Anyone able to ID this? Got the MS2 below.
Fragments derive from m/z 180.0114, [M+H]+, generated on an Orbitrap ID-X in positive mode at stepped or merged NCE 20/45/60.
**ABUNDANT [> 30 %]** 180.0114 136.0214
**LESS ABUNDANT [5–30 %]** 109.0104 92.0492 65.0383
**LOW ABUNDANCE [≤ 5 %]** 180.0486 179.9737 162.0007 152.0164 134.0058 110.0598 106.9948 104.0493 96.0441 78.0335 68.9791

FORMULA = C8H5NO2S
SMILES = O=C(O)c1cc2cccnc2s1
